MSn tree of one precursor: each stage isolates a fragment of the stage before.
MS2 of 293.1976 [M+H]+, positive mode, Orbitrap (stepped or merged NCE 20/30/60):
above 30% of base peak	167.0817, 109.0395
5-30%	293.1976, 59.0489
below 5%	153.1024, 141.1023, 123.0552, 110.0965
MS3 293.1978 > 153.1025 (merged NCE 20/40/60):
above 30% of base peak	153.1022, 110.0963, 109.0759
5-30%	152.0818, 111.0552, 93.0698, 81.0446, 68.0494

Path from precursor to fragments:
C15H25N4O2+ -(C7H12N2O)-> C8H13N2O+
formula: C15H24N4O2
smiles: COCCn1ncc(C(=O)N2CC3CCCC3(N)C2)c1C
